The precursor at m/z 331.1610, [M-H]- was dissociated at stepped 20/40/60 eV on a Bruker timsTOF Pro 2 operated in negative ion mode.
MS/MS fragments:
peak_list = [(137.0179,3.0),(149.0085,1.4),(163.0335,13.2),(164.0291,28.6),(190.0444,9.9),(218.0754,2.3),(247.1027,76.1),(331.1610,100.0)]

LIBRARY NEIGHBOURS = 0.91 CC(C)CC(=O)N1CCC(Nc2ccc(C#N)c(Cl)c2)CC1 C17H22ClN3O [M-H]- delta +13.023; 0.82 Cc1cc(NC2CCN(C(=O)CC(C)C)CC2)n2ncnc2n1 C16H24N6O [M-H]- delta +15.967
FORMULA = C17H24N4OS
FRAGMENTS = 247.1027 C12H15N4S-; 190.0444 C9H8N3S-; 164.0291 C7H6N3S-; 163.0335 C8H7N2S-; 137.0179 C6H5N2S-
GROUPS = amide; piperidine; thiophene; pyrimidine
SMILES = Cc1csc2ncnc(NC3CCN(C(=O)CC(C)C)CC3)c12
